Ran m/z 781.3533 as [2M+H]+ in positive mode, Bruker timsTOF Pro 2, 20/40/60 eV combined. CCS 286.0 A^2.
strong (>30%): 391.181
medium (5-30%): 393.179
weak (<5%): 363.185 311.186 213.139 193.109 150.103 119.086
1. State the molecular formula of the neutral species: C19H26N4O3S
2. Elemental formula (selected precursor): C38H53N8O6S2+
3. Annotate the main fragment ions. 119.086 C9H11+
4. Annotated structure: Cc1cc(C)cc(CN(C2CCCN(c3ccnn3C)C2=O)S(C)(=O)=O)c1
